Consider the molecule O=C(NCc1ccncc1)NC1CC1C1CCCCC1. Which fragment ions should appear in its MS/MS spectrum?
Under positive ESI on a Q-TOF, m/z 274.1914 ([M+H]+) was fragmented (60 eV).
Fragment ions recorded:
MZ = { 79.042,79.055,80.050,81.071,92.050,93.058,107.061,135.056 };
rel_int = { 2.9,2.2,34.5,4.1,11.3,100.0,33.2,59.5 };
ann = ["C5H5N+","C6H7+","C5H6N+","C6H9+","C6H6N+","C6H7N+","C6H7N2+","C7H7N2O+"]
